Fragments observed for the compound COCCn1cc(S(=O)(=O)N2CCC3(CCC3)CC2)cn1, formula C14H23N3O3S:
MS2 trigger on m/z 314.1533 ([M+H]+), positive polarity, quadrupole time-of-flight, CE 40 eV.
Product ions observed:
82.065 64 C5H8N+
95.086 13 C7H11+
96.082 9 C6H10N+
124.112 38 C8H14N+
130.992 26 C3H3N2O2S+
159.023 9
189.034 100
191.031 7
